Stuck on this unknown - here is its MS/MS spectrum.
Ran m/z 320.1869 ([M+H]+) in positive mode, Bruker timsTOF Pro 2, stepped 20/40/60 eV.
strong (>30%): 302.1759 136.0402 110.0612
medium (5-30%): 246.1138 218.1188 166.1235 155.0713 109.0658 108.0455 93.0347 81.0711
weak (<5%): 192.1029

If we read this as [M+H]+, the neutral should be 320.1869 - 1.0073 = 319.1796 Da.
Within 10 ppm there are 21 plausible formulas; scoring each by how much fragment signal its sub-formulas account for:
C11H25N7O2S +1.8 ppm, 87%
C16H22FN5O -3.8 ppm, 97%
C18H25NO4 +4.0 ppm, 100%
C12H26N5O3P +7.2 ppm, 87%
C11H22FN7O3 +8.8 ppm, 87%
Assigned: C18H25NO4; ppm error +4.0; rings + double bonds 7.
Interpreting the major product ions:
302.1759 C18H24NO3+, loss of water (H2O)
218.1188 C13H16NO2+, loss of C5H10O2
166.1235 C10H16NO+, loss of C8H10O3
136.0402 C7H6NO2+, loss of C11H20O2
110.0612 C6H8NO+, loss of C12H18O3
108.0455 C6H6NO+, loss of C12H20O3
81.0711 C6H9+, loss of C12H17NO4
Parts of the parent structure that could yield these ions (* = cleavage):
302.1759 *C(=O)C1CCCCC1C(=O)Nc1cccc(OC(C)CC)c1
166.1235 *Nc1cccc(OC(C)CC)c1
136.0402 *Oc1cccc(NC(*)=O)c1
110.0612 *Nc1cccc(O*)c1
Confirmed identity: 2-{[3-(butan-2-yloxy)phenyl]carbamoyl}cyclohexane-1-carboxylic acid, C18H25NO4, CCC(C)Oc1cccc(NC(=O)C2CCCCC2C(=O)O)c1
